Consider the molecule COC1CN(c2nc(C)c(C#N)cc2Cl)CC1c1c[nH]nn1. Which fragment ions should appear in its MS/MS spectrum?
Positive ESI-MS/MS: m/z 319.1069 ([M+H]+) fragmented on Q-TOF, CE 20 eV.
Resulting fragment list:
80.050  10, 82.065  4, 92.050  10, 112.076  17, 180.033  4, 192.033  12, 197.095  4, 209.036  4, 218.049  20, 224.059  11, 230.049  18, 232.064  41, 233.062  15, 242.049  20, 248.059  4, 259.075  97, 274.075  24, 287.081  49, 291.101  7, 319.107  100
